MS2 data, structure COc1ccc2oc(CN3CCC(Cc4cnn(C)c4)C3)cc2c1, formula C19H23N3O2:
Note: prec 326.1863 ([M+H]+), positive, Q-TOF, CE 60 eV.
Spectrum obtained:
77.039: 0.03; 89.039: 0.08; 90.047: 0.08; 103.055: 0.04; 118.042: 1.00; 131.049: 0.04; 146.037: 0.33; 161.060: 0.47
CCS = 185.7
